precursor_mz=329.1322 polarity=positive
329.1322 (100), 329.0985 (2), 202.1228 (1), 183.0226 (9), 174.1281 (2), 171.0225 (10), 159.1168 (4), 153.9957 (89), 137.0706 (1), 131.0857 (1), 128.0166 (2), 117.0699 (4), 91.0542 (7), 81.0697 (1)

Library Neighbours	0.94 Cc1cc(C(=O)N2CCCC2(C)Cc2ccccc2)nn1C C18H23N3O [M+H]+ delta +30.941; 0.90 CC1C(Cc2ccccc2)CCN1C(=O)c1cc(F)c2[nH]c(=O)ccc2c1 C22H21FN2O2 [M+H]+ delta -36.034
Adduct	[M+H]+
Formula	C18H20N2O2S
Fragments	183.0226 C7H7N2O2S+; 171.0225 C6H7N2O2S+; 159.1168 C12H15+; 153.9957 C6H4NO2S+; 117.0699 C9H9+; 91.0542 C7H7+
Groups	amide; benzene ring; pyrrolidine; thiophene
Smiles	c1(C(=O)N2CCCC2CCc2ccccc2)cc(C(N)=O)cs1
Instrument	Orbitrap ID-X
Collision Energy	NCE 20%
